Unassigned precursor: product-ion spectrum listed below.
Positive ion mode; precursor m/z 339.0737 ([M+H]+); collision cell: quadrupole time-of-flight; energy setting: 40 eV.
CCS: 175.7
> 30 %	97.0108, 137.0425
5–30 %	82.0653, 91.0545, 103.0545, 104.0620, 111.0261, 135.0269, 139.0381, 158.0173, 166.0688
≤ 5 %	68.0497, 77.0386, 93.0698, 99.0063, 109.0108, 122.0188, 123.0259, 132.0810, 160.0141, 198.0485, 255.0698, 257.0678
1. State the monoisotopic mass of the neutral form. 338.0656
2. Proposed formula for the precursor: C16H17ClFN2OS+
3. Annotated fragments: 158.0173 C7H6ClFN+; 137.0425 C8H9S+; 111.0261 C6H7S+; 97.0108 C5H5S+; 82.0653 C5H8N+
4. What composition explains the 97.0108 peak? C5H5S+
5. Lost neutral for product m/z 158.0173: C9H11NOS
6. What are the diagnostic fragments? 77.0386 = phenyl
7. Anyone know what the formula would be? C16H16ClFN2OS
8. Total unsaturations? 9
9. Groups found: amide; tertiary amine; benzene ring; pyrrolidine; thiophene; aryl fluoride; aryl chloride
10. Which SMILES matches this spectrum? O=C(CN1CCCC1c1cccs1)Nc1ccc(F)cc1Cl
